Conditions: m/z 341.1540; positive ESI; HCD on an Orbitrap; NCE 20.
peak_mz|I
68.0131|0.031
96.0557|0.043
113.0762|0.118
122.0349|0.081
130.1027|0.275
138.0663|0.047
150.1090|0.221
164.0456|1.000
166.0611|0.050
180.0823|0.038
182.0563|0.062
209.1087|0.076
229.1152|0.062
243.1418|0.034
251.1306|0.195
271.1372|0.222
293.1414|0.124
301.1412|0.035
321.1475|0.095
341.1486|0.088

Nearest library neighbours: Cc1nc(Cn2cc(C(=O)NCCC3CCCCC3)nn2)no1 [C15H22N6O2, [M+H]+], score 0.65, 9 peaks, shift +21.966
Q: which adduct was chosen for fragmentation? [M+H]+
Formulas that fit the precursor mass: C16H22ClFN4O (+0.3 ppm), C16H30ClFS2 (+1.7 ppm), C14H18F2N6O2 (+2.3 ppm), C16H24F4OS (-4.9 ppm); 32 CHNOPSFCl formulas within 5 ppm
Best-fit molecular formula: C14H18F2N6O2
Which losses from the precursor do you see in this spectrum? FH (hydrogen fluoride) to 321.1475
Functional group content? amide
Deduced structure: Cc1nc(Cn2cc(C(=O)NCC3CCC(F)(F)CC3)nn2)no1
Putative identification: N-[(4,4-difluorocyclohexyl)methyl]-1-[(5-methyl-1,2,4-oxadiazol-3-yl)methyl]-1H-1,2,3-triazole-4-carboxamide
